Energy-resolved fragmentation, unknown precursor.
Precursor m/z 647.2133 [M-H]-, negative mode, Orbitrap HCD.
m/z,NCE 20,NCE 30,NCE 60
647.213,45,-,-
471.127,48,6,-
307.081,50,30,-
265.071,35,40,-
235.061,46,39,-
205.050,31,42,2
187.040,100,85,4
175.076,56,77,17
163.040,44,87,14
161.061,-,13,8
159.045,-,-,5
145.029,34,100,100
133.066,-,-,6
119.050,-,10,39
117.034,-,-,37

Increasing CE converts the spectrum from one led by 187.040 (C11H7O3-) to one led by 145.029 (C9H5O2-).
{"fragments": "471.127 C24H23O10-, 307.081 C15H15O7-, 265.071 C13H13O6-, 235.061 C12H11O5-, 205.050 C11H9O4-, 187.040 C11H7O3-, 175.076 C11H11O2-, 163.040 C9H7O3-", "formula": "C35H36O12", "class": "Phenylpropanoids and polyketides > Cinnamic acids and derivatives > Hydroxycinnamic acids and derivatives", "smiles": "CC1CC(OC2OC(COC(=O)C=Cc3ccc(O)cc3)C(OC(=O)C=Cc3ccc(O)cc3)C(O)C2O)Cc2cc(O)cc(O)c21", "name": "feroxin B"}
